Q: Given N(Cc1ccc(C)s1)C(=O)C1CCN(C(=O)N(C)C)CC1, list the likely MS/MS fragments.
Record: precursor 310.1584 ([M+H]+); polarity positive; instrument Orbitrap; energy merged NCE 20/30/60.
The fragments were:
67.0539/64, 72.0441/114, 78.0461/21, 84.0805/95, 95.0488/28, 111.0260/999, 112.0755/472, 139.0210/24, 183.1129/73, 200.1395/65, 265.1008/92, 310.1582/73
